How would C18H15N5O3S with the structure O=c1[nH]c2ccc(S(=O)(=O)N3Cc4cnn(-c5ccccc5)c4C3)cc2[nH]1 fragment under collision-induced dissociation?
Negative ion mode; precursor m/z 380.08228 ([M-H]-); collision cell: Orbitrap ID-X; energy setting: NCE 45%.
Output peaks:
132.03241	100
148.02729	96
133.04019	19
135.01945	15
195.99421	14
107.02458	8
197.00195	5
158.03541	5
